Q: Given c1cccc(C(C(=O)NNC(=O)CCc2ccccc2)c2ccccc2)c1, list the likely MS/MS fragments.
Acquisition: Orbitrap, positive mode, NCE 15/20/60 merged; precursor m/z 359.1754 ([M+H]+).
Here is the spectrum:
mz | Relative intensity
:--- | :---
165.102 | 100
167.085 | 84
227.117 | 60
105.069 | 26
165.070 | 20
152.062 | 18
121.076 | 16
91.054 | 13
166.077 | 7
130.065 | 6
132.044 | 3
